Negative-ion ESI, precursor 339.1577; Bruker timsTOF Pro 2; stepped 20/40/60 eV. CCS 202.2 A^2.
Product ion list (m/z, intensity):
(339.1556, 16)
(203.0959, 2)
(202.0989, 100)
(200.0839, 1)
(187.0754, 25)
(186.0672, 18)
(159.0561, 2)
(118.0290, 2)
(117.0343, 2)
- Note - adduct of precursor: [M-H]-
- What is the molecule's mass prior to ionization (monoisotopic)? 340.1648
- Formulas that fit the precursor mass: C17H20N6O2 (+0.6 ppm), C11H26Cl2N8 (-2.3 ppm), C17H25FN2O2S (+8.5 ppm); 45 CHNOPSFCl formulas within 10 ppm
- Neutral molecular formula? C17H20N6O2
- Fragment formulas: 202.0989 C11H12N3O-; 186.0672 C10H8N3O-
- What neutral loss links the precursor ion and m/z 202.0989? C6H7N3O
- Any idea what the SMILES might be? COc1cccc(-c2cc(NC(=O)NCc3ccnn3C)n(C)n2)c1
